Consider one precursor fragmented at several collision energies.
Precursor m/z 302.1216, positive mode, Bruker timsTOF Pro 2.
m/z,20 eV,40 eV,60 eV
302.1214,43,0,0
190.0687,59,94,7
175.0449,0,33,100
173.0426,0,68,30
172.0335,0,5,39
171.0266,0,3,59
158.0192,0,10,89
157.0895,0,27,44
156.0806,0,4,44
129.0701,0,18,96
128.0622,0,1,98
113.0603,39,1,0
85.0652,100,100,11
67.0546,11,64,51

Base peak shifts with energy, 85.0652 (C5H9O+) first, then 175.0449 (C10H9NS+) at the top of the ramp.
ADDUCT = [M+H]+
FORMULA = C17H19NO2S
SMILES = c1ccc(NC(=O)C2CCOCC2)cc1-c1sccc1C
